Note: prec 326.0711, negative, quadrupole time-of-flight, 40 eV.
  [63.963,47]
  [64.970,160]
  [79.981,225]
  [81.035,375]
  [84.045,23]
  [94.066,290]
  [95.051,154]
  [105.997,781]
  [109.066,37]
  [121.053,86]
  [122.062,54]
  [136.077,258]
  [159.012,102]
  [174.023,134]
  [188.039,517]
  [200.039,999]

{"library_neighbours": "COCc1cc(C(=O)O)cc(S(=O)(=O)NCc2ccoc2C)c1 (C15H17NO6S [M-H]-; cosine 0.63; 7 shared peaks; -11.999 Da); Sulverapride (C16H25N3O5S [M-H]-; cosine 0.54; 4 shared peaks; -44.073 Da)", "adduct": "[M-H]-", "neutral_mass": "327.0777", "formula": "C14H17NO6S", "smiles": "o1cccc1CC(C)NS(=O)(=O)c1c(C)oc(C)c1C(=O)O"}
